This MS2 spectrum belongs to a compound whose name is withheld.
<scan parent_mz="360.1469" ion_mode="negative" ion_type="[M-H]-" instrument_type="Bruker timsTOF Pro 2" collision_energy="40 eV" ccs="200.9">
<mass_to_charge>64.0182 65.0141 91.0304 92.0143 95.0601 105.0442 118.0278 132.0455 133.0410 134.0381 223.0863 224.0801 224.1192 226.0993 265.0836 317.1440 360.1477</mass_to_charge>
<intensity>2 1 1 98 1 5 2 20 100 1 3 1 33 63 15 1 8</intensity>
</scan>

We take [M-H]-, so the intact neutral weighs 360.1469 + 1.0073 = 361.1542 Da.
Tolerance 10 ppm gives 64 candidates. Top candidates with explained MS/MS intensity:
C11H21FN9O2P +0.5 ppm, 100%
C20H19N5O2 +0.8 ppm, 100%
C17H20FN5O3 -2.3 ppm, 100%
C12H23N7O4S +2.6 ppm, 100%
C18H24N3O3P -3.7 ppm, 100%
Equal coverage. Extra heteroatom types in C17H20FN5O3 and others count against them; C20H19N5O2 stands (+0.8 ppm, RDBE 14).
Here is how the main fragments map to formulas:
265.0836 C15H11N3O2-, loss of C5H7N2
226.0993 C13H12N3O-, loss of C7H6N2O
224.1192 C14H14N3-, loss of C6H4N2O2
133.0410 C7H5N2O-, loss of C13H13N3O
132.0455 C8H6NO-, loss of C12H12N4O
Fragment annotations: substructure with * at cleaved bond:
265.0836 *Cc1cccc(NC(=O)c2cc(-c3ccco3)[nH]n2)c1
226.0993 *C(=O)Nc1cccc(Cn2cnc(C)c2C)c1
133.0410 *c1cc(-c2ccco2)[nH]n1
132.0455 *Cc1cccc(NC(*)=O)c1
Answer: N-{3-[(4,5-dimethyl-1H-imidazol-1-yl)methyl]phenyl}-5-(furan-2-yl)-1H-pyrazole-3-carboxamide; C20H19N5O2; Cc1ncn(Cc2cccc(NC(=O)c3cc(-c4ccco4)[nH]n3)c2)c1C
